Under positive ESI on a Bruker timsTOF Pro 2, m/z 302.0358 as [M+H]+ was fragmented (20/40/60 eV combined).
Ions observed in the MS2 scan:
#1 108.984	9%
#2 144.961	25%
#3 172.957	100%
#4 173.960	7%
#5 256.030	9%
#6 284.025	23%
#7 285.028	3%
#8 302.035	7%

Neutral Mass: 301.0272
Precursor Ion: C13H14Cl2NO3+
Fragments: 284.025 C13H12Cl2NO2+; 172.957 C7H3Cl2O+; 144.961 C6H3Cl2+
Neutral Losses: H2O (water) to 284.025
Formula: C13H13Cl2NO3
Rdbe: 7
Groups: carboxylic acid; amide; benzene ring; piperidine; aryl chloride
Smiles: O=C(O)C1CCCN(C(=O)c2c(Cl)cccc2Cl)C1
